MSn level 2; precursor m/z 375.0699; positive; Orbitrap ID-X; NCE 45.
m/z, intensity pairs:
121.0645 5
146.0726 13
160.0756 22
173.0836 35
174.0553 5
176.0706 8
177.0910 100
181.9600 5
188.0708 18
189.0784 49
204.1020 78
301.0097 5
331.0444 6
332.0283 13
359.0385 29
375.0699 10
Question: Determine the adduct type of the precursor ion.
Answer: [M+H]+
Question: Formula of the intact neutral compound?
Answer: C18H19BrN2O2
Question: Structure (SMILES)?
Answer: COc1cc2c(cc1OC)C(c1ccc(Br)cc1)=NNC(C)C2
